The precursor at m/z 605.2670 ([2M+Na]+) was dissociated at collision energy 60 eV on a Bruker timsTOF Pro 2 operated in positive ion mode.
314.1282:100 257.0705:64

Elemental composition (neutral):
C15H18FN3O2
